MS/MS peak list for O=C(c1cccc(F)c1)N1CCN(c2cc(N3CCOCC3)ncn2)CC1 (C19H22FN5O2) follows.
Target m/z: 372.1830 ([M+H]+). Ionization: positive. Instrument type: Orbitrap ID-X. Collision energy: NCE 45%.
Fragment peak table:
strong (>30%): 123.0239
medium (5-30%): 166.0662 192.0819 207.1240 248.1505 372.1822
weak (<5%): 113.0396
